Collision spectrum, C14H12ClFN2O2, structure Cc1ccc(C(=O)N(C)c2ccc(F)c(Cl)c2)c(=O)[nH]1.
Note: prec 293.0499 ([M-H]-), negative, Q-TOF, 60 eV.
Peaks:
strong (>30%): 102.0347 [C7H4N-] 122.0403 [C7H5FN-]
medium (5-30%): 95.0308 [C6H4F-]
weak (<5%): 103.0420 [C7H5N-] 107.0395 108.0434 108.0485 158.0164 [C7H6ClFN-]
CCS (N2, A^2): 164.8
